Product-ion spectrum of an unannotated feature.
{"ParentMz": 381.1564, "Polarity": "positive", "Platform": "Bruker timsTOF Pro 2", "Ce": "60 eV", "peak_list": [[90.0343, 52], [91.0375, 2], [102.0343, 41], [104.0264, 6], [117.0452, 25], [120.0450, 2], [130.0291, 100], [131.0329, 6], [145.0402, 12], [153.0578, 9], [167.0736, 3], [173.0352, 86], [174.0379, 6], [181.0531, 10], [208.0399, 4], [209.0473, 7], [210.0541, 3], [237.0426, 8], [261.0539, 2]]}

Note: [M+H]+ assumed; M = 381.1564 - 1.0073 = 380.1491 Da.
For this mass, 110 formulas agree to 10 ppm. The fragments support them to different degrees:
C13H20N10O2S 0.0 ppm, 94%
C17H21FN4O5 -1.2 ppm, 95%
C20H20N4O4 +1.8 ppm, 96%
C18H25N2O5P -2.6 ppm, 90%
C19H25ClN2O4 -3.1 ppm, 91%
Rather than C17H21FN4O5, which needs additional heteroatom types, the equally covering C20H20N4O4 is selected (+1.8 ppm, RDBE 13).
Assign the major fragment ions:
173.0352 C9H5N2O2+, loss of C11H16N2O2
145.0402 C8H5N2O+, loss of C12H16N2O3
130.0291 C8H4NO+, loss of C12H17N3O3
117.0452 C7H5N2+, loss of C13H16N2O4
102.0343 C7H4N+, loss of C13H17N3O4
90.0343 C6H4N+, loss of C14H17N3O4
Output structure c1(OC)ccc(C(N)=O)cc1NC(=O)c1ccccc1-c1nc(C(C)C)no1, formula C20H20N4O4.
